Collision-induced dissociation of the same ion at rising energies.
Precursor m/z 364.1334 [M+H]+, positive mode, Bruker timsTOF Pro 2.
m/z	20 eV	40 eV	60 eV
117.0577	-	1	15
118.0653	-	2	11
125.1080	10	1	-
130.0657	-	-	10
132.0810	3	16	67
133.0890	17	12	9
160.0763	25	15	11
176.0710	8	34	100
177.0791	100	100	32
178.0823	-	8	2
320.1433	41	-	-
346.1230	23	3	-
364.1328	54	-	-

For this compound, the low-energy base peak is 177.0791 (C10H11NO2+) and the high-energy base peak is 176.0710 (C10H10NO2+).
Formula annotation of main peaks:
346.1230 C17H20N3O3S+, 320.1433 C16H22N3O2S+, 177.0791 C10H11NO2+, 176.0710 C10H10NO2+, 160.0763 C10H10NO+, 133.0890 C9H11N+, 132.0810 C9H10N+, 130.0657 C9H8N+
Neutral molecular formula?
C17H21N3O4S
Structure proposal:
CC(C)Cn1cnc(S(=O)(=O)N2CCCc3cc(C(=O)O)ccc32)c1
